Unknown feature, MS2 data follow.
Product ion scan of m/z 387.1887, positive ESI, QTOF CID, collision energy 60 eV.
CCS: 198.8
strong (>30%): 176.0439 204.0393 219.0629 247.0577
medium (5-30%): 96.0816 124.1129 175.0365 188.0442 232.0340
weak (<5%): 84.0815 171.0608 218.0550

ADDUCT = [M+H]+
NEUTRAL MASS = 386.1806
FRAGMENTS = 247.0577 C14H9F2O2+, 204.0393 C12H6F2O+, 176.0439 C11H6F2+
FORMULA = C22H24F2N2O2
RDBE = 11
SMILES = COc1ccc(-c2ccc(C(=O)NC3CCN(C4CC4)CC3)c(F)c2)c(F)c1
NAME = N-(1-cyclopropylpiperidin-4-yl)-2',3-difluoro-4'-methoxy-[1,1'-biphenyl]-4-carboxamide
